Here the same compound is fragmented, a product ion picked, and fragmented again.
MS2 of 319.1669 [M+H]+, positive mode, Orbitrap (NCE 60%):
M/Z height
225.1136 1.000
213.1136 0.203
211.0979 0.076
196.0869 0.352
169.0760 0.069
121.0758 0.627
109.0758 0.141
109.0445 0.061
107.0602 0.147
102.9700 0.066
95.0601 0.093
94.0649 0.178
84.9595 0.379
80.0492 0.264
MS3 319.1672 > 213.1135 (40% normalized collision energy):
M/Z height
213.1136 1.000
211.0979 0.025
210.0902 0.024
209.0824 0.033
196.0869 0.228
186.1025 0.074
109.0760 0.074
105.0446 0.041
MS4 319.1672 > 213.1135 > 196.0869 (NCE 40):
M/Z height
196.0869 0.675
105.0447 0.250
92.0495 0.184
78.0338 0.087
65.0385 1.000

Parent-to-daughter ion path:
C18H19N6+ -(C6H6N2)-> C12H13N4+ -(H3N)-> C12H10N3+
{"formula": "C18H18N6", "smiles": "c1cncc(-c2nc3c(c(N4CCc5cn[nH]c5C4)n2)CCC3)c1"}
